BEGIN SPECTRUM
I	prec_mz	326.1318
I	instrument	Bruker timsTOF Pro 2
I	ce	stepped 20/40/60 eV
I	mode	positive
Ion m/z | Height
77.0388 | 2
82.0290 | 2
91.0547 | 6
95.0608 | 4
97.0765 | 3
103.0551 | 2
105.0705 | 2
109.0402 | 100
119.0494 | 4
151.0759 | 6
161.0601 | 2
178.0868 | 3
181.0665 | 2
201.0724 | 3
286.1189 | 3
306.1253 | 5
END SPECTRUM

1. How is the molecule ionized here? [M+H]+
2. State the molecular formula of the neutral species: C15H17F2N3O3
3. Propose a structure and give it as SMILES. COc1cc(CCNC(=O)c2cnn(C)c2)ccc1OC(F)F
